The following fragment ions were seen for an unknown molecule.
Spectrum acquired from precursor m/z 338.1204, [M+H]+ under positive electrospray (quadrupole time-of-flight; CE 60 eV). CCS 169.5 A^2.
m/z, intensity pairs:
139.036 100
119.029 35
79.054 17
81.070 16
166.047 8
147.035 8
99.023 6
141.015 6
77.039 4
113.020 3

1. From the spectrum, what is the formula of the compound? C17H17F2NO4
2. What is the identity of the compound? (oxan-2-yl)methyl 2-[2-(3,4-difluorophenyl)-1,3-oxazol-4-yl]acetate
3. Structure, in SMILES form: O=C(Cc1coc(-c2ccc(F)c(F)c2)n1)OCC1CCCCO1
